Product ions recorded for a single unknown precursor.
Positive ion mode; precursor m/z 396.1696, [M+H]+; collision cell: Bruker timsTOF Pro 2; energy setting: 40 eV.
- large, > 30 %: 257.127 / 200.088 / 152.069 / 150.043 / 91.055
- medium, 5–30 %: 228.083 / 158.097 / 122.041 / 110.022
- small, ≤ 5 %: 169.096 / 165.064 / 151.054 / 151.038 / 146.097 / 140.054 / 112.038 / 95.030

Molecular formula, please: C20H21F4N3O. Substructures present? amide, secondary amine, tertiary amine, benzene ring, pyrrolidine, trifluoromethyl, aryl fluoride. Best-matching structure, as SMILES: C1(NC(C(=O)Nc2ccc(F)cc2)c2ccccc2)CCN(CC(F)(F)F)C1.
